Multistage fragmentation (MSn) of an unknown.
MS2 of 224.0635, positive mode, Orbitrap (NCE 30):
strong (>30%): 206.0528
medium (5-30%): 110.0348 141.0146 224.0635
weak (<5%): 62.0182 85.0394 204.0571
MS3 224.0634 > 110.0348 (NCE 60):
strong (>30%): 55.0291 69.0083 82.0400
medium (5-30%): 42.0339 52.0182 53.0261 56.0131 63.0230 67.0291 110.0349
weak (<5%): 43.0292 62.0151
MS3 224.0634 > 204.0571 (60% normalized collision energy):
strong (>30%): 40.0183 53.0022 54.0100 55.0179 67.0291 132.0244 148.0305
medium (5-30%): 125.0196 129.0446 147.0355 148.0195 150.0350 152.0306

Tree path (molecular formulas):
C10H8F2N3O+ -(C6H4F2)-> C4H4N3O+
C10H8F2N3O+ -(FH)-> C10H7FN3O+
ADDUCT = [M+H]+
FORMULA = C10H7F2N3O
NAME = CRAC intermediate 1
SMILES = O=C(Nc1ccn[nH]1)c1c(F)cccc1F
